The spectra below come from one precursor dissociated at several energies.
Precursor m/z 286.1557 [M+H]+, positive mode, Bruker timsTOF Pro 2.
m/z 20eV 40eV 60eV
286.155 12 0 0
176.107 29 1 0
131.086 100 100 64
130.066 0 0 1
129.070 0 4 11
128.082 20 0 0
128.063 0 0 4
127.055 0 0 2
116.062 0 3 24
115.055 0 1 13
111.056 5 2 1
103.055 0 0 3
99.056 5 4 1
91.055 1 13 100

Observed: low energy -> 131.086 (C10H11+) base peak; high energy -> 91.055 (C7H7+) base peak.
Can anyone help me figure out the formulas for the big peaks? 176.107 C11H14NO+, 131.086 C10H11+, 129.070 C10H9+, 128.082 C5H10N3O+, 116.062 C9H8+, 115.055 C9H7+, 91.055 C7H7+. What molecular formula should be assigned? C16H19N3O2. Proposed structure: Cc1noc(CCNC(=O)C2CCCc3ccccc32)n1.
